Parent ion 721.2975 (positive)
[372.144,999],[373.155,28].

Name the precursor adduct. [2M+Na]+. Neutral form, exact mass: 349.1539. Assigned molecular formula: C19H19N5O2. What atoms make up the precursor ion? C38H38N10NaO4+. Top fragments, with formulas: 372.144 C19H19N5NaO2+. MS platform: Bruker timsTOF Pro 2. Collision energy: 20 eV. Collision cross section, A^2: 271.0.
